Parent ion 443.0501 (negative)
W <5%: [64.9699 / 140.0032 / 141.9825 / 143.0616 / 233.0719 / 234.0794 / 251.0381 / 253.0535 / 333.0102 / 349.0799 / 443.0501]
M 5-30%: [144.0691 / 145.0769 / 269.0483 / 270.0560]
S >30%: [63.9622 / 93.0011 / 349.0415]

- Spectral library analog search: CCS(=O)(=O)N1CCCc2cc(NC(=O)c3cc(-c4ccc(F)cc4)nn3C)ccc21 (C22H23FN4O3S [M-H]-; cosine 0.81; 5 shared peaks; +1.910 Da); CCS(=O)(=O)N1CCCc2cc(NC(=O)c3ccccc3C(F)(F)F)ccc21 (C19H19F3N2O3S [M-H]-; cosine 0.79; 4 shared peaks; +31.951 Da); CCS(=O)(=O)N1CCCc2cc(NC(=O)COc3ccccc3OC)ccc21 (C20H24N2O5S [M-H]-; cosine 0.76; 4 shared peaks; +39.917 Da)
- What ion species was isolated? [M-H]-
- Which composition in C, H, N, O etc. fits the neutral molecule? C18H21ClN2O5S2
- Top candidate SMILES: CCS(=O)(=O)N1CCCc2cc(NS(=O)(=O)c3cc(Cl)ccc3OC)ccc21
- MS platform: Orbitrap ID-X, MSn scans merged into one pseudo-MS2
- CE: stepped or merged NCE 20/30/40/60
